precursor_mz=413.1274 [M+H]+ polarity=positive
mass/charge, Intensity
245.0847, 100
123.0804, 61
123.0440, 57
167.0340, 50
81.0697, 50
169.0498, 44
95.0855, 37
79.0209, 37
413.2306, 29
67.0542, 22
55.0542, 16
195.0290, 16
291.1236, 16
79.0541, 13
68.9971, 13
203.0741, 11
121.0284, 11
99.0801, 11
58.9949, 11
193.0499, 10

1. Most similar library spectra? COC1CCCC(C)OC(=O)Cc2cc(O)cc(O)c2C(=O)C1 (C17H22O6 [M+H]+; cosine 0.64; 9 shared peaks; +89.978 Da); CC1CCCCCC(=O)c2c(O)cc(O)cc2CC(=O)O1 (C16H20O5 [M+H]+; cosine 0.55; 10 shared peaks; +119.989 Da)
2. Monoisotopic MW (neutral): 412.1192
3. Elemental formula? C19H24O8S
4. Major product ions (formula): 291.1236 C16H19O5+, 79.0209 C2H7OS+, 68.9971 C3HO2+
5. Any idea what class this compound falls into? Phenylpropanoids and polyketides / Macrolides and analogues
6. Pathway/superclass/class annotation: Polyketides > Macrolides > Zearalenones
7. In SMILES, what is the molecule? O1C(=O)Cc2cc(O)cc(O)c2C(=O)CC(SCC(O)C(=O)O)CCCC1C
8. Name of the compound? Sumalarin C
9. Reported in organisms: Penicillium sumatraense
10. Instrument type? Orbitrap ID-X, MSn scans merged into one pseudo-MS2
11. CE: NCE 20/30/40/60 merged
